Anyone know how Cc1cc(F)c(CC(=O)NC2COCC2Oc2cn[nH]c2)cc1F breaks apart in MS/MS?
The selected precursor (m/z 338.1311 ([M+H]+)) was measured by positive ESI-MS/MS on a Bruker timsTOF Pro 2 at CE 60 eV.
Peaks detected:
75.023 0.05
85.040 0.08
91.055 0.04
95.030 0.03
97.040 0.03
101.039 0.32
121.046 0.07
141.052 1.00
